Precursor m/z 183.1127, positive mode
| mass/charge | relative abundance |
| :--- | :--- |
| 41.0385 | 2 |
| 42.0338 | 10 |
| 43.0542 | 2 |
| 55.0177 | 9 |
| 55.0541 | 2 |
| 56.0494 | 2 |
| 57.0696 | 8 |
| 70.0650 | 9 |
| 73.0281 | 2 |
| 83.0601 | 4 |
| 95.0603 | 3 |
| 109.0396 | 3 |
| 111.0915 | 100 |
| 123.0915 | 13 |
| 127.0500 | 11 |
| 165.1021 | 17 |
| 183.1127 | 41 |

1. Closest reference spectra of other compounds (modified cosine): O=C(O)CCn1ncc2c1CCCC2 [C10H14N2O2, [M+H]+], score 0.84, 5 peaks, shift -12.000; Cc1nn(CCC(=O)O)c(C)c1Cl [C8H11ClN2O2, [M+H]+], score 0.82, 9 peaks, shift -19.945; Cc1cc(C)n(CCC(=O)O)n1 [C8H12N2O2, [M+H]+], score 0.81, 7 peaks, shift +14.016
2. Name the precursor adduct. [M+H]+
3. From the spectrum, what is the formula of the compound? C9H14N2O2
4. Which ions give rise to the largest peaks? 165.1021 C9H13N2O+; 123.0915 C7H11N2+; 111.0915 C6H11N2+; 55.0177 C3H3O+
5. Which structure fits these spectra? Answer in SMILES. Cc1nn(CCC(=O)O)c(C)c1C
6. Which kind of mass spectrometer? Orbitrap ID-X, MSn scans merged into one pseudo-MS2
7. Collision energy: NCE 20/30/40/45/60 merged
